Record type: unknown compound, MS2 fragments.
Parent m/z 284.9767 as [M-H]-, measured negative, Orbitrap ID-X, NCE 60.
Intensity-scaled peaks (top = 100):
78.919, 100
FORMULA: C11H11BrO4
SMILES: O=C(O)CC(CC(=O)O)c1ccccc1Br
